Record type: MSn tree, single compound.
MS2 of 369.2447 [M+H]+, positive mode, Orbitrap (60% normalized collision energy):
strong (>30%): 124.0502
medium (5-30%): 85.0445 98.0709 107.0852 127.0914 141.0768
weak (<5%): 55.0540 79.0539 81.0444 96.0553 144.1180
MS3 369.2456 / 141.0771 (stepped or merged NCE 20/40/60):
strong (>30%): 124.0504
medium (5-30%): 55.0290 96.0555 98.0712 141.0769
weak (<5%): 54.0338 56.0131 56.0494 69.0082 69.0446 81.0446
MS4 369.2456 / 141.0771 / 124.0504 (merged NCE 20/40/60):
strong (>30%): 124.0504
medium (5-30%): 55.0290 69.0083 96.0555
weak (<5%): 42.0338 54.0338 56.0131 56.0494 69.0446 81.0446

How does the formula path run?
C19H31F2N4O+, minus C14H22F2 gives C5H9N4O+, minus H3N gives C5H6N3O+
State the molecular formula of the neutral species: C19H30F2N4O
Compound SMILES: Cc1cn(C2CCCCC2)nc1NC(=O)NC(C)C1CCC(F)(F)CC1
